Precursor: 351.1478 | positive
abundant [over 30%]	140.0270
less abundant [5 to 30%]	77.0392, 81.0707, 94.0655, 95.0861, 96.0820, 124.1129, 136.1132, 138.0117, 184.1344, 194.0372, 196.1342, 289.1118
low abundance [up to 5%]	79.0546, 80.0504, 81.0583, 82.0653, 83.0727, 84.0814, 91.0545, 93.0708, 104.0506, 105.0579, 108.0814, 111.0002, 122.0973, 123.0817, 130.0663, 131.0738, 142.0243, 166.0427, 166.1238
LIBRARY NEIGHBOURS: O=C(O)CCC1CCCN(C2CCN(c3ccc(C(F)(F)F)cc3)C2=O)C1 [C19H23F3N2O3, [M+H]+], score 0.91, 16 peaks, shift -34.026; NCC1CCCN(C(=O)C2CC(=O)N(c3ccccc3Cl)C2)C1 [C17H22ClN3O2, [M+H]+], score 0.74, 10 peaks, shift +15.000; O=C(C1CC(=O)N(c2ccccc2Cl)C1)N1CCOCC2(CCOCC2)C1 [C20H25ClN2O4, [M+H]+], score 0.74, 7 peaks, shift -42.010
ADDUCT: [M+H]+
FORMULA: C18H23ClN2O3
PRECURSOR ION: C18H24ClN2O3+
FRAGMENTS: 184.1344 C10H18NO2+; 140.0270 C7H7ClN+; 138.0117 C7H5ClN+; 136.1132 C9H14N+; 96.0820 C6H10N+
NAME: 3-{1-[1-(2-chlorophenyl)-2-oxopyrrolidin-3-yl]piperidin-3-yl}propanoic acid
SMILES: O=C(O)CCC1CCCN(C2CCN(c3ccccc3Cl)C2=O)C1
INSTRUMENT: Bruker timsTOF Pro 2
COLLISION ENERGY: 60 eV
CCS: 179.3
